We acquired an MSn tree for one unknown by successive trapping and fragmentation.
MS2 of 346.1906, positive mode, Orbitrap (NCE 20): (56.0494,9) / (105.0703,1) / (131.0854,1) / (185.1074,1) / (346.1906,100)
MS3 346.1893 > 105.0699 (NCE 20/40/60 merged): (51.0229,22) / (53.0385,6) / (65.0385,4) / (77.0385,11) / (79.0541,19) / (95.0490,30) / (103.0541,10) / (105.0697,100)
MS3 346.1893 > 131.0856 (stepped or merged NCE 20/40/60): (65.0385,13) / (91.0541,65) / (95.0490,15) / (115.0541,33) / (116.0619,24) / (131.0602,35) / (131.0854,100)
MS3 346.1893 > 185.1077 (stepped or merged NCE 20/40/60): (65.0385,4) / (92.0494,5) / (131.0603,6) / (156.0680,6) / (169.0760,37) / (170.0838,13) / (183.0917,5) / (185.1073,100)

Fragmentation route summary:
C22H24N3O+ -(C14H15N3O)-> C8H9+
C22H24N3O+ -(C10H11NO)-> C12H13N2+
Question: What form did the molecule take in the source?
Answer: [M+H]+
Question: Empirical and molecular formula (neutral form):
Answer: C22H23N3O
Question: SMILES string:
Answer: Cc1cccc(CC(=O)N2CC(n3c(C4CC4)nc4ccccc43)C2)c1
